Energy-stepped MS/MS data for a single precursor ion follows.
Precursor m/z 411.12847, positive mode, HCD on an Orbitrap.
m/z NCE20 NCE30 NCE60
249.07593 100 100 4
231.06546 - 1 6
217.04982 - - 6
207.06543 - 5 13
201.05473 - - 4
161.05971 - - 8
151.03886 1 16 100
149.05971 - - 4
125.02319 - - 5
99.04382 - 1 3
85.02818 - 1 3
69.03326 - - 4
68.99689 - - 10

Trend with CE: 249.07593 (C13H13O5+) dominant early, 151.03886 (C8H7O3+) dominant late.
- How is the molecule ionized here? [M+H]+
- MS2 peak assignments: 249.07593 C13H13O5+, 207.06543 C11H11O4+, 151.03886 C8H7O3+
- Which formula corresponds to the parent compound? C19H22O10
- Give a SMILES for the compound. COc1cc(-c2c(C)cc(O)cc2OC2OC(CO)C(O)C(O)C2O)oc(=O)c1
- Identify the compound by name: Aloenin
